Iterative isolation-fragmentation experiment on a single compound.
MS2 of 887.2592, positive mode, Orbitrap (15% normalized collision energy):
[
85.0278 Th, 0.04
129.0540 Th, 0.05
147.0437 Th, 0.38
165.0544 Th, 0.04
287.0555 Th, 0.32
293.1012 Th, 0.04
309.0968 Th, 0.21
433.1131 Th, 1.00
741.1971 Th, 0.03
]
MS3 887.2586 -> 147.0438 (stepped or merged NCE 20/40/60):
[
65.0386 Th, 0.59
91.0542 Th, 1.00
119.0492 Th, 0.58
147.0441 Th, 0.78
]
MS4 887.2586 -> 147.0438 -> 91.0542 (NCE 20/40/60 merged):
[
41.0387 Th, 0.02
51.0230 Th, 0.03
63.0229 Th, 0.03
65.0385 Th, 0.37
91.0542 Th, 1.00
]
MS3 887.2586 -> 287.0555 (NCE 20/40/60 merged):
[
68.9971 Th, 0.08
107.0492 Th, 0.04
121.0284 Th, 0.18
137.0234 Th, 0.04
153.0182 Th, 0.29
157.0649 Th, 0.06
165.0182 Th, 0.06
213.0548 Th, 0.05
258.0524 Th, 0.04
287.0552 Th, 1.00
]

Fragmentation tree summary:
C42H47O21+ -(C33H40O19)-> C9H7O2+ -(C2O2)-> C7H7+
ADDUCT: [M+H]+
FORMULA: C42H46O21
SMILES: CC1OC(OCC2OC(Oc3c(-c4ccc(O)cc4)oc4cc(OC5OC(C)C(O)C(O)C5O)cc(O)c4c3=O)C(O)C(O)C2OC(=O)C=Cc2ccc(O)cc2)C(O)C(O)C1O
REPORTED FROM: Eustoma exaltatum
